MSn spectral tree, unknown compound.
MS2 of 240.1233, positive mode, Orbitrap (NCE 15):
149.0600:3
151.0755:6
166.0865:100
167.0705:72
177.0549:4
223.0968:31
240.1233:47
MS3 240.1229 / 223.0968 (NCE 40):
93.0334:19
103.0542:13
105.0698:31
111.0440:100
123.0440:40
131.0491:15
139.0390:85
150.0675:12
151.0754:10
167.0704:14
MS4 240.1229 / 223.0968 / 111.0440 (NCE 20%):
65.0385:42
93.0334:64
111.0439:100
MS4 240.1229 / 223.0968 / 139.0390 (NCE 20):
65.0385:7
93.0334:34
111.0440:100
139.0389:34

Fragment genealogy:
C12H18NO4+, minus H3N gives C12H15O4+, minus C6H8O2 gives C6H7O2+
1. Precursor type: [M+H]+
2. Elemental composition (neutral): C12H17NO4
3. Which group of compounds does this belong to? Phenethylamines
4. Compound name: Methyldopate
5. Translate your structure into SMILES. CCOC(=O)C(C)(N)Cc1ccc(O)c(O)c1
